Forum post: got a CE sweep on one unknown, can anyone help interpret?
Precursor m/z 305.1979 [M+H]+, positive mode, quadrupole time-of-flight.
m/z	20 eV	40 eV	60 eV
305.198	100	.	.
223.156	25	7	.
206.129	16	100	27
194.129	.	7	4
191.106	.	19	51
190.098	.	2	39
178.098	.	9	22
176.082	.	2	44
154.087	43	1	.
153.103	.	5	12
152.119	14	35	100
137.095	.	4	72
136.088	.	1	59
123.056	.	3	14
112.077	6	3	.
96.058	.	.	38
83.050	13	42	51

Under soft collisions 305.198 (C16H25N4O2+) leads; under hard collisions 152.119 (C8H14N3+) leads.
Q: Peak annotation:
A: 223.156 C11H19N4O+; 206.129 C11H16N3O+; 190.098 C10H12N3O+; 178.098 C9H12N3O+; 176.082 C9H10N3O+; 154.087 C8H12NO2+; 153.103 C8H13N2O+; 152.119 C8H14N3+
Q: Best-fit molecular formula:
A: C16H24N4O2
Q: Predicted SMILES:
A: CC1CC1C(=O)NCCC(=O)Nc1cnc(C(C)(C)C)nc1
